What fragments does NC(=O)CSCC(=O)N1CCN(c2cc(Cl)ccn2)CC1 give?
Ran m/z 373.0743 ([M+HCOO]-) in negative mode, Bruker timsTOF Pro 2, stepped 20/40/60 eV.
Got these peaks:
above 30% of base peak	129.9966	327.0694
5-30%	96.0094	196.0649	238.0763	293.0815
below 5%	269.0381
Collision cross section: 186.3
